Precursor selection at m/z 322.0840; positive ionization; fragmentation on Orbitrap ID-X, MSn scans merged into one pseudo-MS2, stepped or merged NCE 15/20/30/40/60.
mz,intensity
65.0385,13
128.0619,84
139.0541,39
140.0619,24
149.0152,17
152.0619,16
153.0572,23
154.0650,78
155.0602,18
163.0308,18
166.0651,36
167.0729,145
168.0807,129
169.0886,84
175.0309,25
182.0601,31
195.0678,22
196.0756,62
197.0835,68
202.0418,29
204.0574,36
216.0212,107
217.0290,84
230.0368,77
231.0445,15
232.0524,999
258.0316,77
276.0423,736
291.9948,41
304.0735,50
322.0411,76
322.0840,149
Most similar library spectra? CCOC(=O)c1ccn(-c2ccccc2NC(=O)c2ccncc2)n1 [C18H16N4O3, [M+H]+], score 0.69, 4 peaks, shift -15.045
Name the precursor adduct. [M+H]+
Exact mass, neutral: 321.0768
Molecular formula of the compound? C16H16ClNO4
What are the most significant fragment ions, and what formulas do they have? 276.0423 C14H11ClNO3+; 258.0316 C14H9ClNO2+; 232.0524 C13H11ClNO+; 230.0368 C13H9ClNO+; 216.0212 C12H7ClNO+; 169.0886 C12H11N+; 168.0807 C12H10N+; 167.0729 C12H9N+
Rings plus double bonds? 9
What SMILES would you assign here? CCOC(=O)c1cc(-c2cc(Cl)ccc2C(=O)O)n(C)c1C
Which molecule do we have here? 4-Chloro-2-(4-(ethoxycarbonyl)-1,5-dimethyl-1H-pyrrol-2-yl)benzoic acid
